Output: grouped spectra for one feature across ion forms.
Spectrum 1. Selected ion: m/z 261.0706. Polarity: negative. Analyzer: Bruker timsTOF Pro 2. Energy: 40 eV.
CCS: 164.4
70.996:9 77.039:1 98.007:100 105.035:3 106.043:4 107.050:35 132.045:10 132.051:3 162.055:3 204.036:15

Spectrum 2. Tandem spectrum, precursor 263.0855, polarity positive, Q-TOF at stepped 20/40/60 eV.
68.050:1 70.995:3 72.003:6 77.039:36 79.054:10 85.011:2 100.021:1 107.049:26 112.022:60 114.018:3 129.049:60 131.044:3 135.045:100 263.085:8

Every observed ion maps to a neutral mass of 262.0779 from 261.0706 as [M-H]-; 262.0782 from 263.0855 as [M+H]+.
Q: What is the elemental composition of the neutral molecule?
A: C13H14N2O2S
Q: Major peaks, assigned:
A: from the [M+H]+ precursor, 135.045 C8H7O2+, 129.049 C5H9N2S+, 112.022 C5H6NS+, 107.049 C7H7O+, 77.039 C6H5+
Q: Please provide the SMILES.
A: Cc1ccc(O)c(C(=O)NCc2nc(C)cs2)c1
